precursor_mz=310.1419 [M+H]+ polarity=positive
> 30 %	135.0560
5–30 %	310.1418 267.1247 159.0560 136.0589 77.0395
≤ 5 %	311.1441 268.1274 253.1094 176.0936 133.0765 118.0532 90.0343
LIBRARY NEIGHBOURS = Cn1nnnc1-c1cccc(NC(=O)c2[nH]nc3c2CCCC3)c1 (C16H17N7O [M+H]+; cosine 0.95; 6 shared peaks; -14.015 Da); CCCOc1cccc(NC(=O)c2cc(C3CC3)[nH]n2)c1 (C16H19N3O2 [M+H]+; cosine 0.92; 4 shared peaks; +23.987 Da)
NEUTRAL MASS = 309.1338
FORMULA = C15H15N7O
FRAGMENTS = 135.0560 C7H7N2O+; 77.0395 C6H5+
DIAGNOSTIC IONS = 77.0395 = phenyl
GROUPS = amide; benzene ring; pyrazole
SMILES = c1cc(NC(=O)c2n[nH]c3c2CCC3)cc(-c2nnnn2C)c1
INSTRUMENT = Bruker timsTOF Pro 2
COLLISION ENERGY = 20/40/60 eV combined
CCS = 178.9
